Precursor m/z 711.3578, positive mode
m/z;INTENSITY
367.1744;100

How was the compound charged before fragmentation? [2M+Na]+
Composition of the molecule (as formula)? C18H24N4O3
Calculated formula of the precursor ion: C36H48N8NaO6+
Fragmentation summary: 367.1744 C18H24N4NaO3+
MS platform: Bruker timsTOF Pro 2
CE: 20/40/60 eV combined
